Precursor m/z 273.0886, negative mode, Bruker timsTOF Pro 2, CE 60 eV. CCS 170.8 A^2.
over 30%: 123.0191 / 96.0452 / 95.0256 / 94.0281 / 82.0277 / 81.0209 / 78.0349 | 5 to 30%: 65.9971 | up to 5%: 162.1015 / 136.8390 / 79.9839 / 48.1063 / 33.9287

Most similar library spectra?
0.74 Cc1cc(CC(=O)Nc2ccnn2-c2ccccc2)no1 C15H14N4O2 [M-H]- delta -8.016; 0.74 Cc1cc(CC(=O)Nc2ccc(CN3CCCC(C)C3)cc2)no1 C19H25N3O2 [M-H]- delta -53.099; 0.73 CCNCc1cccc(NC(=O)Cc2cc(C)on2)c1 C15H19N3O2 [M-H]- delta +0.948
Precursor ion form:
[M-H]-
Possible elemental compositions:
C14H14N2O4 (+1.9 ppm), C12H16F2N2OS (+2.7 ppm), C8H15N6O3P (+5.7 ppm), C9H14F4N2O3 (+6.6 ppm); 34 CHNOPSFCl formulas within 10 ppm
Empirical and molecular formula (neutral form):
C14H14N2O4
Peak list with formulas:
123.0191 C5H3N2O2-; 96.0452 C5H6NO-; 95.0256 C4H3N2O-; 94.0281 C5H4NO-; 78.0349 C5H4N-
What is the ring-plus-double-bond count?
9
Which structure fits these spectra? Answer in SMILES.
C(=O)(NCc1cccc(C(=O)O)c1)c1c(C)noc1C
